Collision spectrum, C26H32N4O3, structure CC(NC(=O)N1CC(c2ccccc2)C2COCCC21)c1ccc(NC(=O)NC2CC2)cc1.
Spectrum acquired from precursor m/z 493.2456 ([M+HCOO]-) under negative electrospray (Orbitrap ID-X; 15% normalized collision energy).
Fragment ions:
mz=44.9977 int=100
mz=118.0658 int=3 = C8H8N-
mz=201.1026 int=19 = C12H13N2O-
mz=245.1289 int=21 = C14H17N2O2-
mz=447.2401 int=77 = C26H31N4O3-
mz=493.2460 int=4
